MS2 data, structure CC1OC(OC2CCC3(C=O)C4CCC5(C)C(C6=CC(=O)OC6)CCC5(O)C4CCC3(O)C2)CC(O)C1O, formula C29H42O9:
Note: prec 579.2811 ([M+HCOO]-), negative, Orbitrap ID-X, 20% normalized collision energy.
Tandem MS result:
m/z|intensité|attribution
44.9978|1.000|CHO2-
579.2797|0.844|
127.0397|0.718|C6H7O3-
385.2008|0.186|C23H29O5-
405.2164|0.124|
